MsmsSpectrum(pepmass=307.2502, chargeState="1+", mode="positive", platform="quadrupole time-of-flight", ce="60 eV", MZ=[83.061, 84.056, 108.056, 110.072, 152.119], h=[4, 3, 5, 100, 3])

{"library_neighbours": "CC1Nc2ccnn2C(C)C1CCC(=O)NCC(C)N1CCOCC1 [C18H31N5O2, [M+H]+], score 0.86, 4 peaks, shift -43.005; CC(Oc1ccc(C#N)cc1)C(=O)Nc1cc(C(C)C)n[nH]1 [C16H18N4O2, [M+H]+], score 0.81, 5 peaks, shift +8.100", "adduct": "[M+H]+", "neutral_mass": "306.2420", "formula": "C17H30N4O", "fragments": "152.119 C8H14N3+, 110.072 C5H8N3+, 108.056 C5H6N3+, 84.056 C3H6N3+, 83.061 C4H7N2+", "smiles": "CCN(C(=O)C(C)Nc1ccn(C(C)C)n1)C1CCCCC1"}
